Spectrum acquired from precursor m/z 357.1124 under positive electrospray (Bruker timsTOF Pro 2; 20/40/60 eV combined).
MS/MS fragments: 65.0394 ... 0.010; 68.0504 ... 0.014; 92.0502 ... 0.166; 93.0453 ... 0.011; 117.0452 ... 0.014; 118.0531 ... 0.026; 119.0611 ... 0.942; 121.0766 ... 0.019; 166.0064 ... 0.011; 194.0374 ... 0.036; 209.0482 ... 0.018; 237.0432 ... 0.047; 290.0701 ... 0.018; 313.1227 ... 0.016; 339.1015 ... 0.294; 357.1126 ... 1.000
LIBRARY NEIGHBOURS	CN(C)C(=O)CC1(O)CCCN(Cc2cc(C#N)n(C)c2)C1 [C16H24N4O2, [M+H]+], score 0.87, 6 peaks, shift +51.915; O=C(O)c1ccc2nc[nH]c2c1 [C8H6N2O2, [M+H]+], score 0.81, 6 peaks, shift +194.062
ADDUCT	[M+H]+
FORMULA	C18H17ClN4O2
SMILES	O=C(Nc1cc(N2CCCC2=O)ccc1Cl)c1ccnc(C2CC2)n1
